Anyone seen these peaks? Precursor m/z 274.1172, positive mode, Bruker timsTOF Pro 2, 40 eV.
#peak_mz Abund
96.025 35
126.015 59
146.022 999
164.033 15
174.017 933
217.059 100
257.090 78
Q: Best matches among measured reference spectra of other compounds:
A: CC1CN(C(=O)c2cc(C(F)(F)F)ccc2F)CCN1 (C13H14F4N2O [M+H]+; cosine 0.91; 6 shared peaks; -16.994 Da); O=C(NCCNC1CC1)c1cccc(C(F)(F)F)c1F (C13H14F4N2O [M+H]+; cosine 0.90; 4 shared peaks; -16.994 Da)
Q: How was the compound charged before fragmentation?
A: [M+H]+
Q: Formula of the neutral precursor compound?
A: C12H14F3N3O
Q: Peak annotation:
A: 217.059 C9H8F3N2O+, 174.017 C7H3F3NO+, 146.022 C6H3F3N+
Q: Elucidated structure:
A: CC1CNCCN1C(=O)c1ccc(C(F)(F)F)nc1
